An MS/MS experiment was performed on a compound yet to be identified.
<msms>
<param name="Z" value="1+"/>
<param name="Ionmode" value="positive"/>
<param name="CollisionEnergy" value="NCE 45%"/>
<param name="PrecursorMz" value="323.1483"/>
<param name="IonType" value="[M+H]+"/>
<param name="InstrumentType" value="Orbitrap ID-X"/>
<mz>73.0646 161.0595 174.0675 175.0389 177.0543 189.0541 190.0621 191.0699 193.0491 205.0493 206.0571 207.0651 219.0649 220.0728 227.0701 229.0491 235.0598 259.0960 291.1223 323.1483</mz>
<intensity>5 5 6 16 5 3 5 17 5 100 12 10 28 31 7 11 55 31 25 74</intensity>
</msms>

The [M+H]+ assignment implies a neutral mass of 323.1483 - 1.0073 = 322.1410 Da.
Considering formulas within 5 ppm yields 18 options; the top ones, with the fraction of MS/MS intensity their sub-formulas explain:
C15H24F2O3S -1.2 ppm, 85%
C17H22O6 -1.9 ppm, 87%
C8H21F3N6O2S +3.6 ppm, 82%
Coverage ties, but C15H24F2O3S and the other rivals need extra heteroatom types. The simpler C17H22O6 is right (-1.9 ppm; RDBE 7).
Fragment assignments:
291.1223 C16H19O5+, loss of methanol (CH4O)
259.0960 C15H15O4+, loss of C2H8O2
235.0598 C12H11O5+, loss of C5H12O
220.0728 C12H12O4+, loss of C5H11O2
219.0649 C12H11O4+, loss of C5H12O2
206.0571 C11H10O4+, loss of C6H13O2
205.0493 C11H9O4+, loss of C6H14O2
191.0699 C11H11O3+, loss of C6H12O3
175.0389 C10H7O3+, loss of C7H16O3
Cleaved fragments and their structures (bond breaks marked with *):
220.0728 *Cc1c(OC)cc2oc(=O)ccc2c1OC
219.0649 *Cc1c(OC)cc2oc(=O)ccc2c1OC
206.0571 *c1c(OC)cc2oc(=O)ccc2c1OC
205.0493 *c1c(OC)cc2oc(=O)ccc2c1OC
Here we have 6-[(2S)-2-hydroxy-3-methoxy-3-methylbutyl]-5,7-dimethoxychromen-2-one, C17H22O6, whose SMILES is COc1cc2oc(=O)ccc2c(OC)c1CC(O)C(C)(C)OC.
Closely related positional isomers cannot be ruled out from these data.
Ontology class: Phenylpropanoids and polyketides > Coumarins and derivatives
Documented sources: Toddalia asiatica
